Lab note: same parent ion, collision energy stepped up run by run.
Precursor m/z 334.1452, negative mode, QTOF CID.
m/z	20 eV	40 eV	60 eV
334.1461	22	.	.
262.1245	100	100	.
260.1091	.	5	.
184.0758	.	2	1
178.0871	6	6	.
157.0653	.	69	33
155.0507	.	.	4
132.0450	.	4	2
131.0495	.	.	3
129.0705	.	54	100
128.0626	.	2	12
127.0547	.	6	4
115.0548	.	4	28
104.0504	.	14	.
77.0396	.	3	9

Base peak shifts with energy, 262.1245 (C18H16NO-) first, then 129.0705 (C10H9-) at the top of the ramp.
1. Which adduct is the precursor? [M-H]-
2. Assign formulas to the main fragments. 262.1245 C18H16NO-; 157.0653 C11H9O-; 129.0705 C10H9-; 128.0626 C10H8-; 115.0548 C9H7-; 104.0504 C7H6N-
3. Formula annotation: C21H21NO3
4. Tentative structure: O=C(O)CCN(Cc1ccccc1)C(=O)C1C2Cc3ccccc3C21
